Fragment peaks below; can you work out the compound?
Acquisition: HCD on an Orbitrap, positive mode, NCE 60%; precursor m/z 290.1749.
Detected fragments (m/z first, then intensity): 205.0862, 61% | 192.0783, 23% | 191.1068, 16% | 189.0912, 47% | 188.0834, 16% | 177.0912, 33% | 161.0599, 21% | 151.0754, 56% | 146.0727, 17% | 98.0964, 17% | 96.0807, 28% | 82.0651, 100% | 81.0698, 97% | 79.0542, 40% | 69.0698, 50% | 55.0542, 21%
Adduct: [M+H]+
Formula: C17H23NO3
Smiles: O(C)c1cc2c(cc1OC)C(=O)C(CC1CCNCC1)C2
